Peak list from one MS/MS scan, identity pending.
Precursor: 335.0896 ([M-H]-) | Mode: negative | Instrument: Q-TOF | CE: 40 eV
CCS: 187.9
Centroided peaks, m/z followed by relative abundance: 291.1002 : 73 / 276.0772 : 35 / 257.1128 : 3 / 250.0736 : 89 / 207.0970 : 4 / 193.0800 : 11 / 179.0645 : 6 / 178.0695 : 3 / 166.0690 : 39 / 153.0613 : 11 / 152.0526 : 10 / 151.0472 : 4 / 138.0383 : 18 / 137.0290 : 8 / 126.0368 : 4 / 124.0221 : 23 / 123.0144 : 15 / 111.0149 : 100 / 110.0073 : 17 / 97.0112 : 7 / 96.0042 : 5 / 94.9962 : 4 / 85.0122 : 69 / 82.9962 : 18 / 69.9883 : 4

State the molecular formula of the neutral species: C16H20N2O2S2
Tentative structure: Cc1nc(C2CCCN(Cc3ccc(C(=O)O)s3)C2)sc1C
Name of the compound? 5-{[3-(4,5-dimethyl-1,3-thiazol-2-yl)piperidin-1-yl]methyl}thiophene-2-carboxylic acid
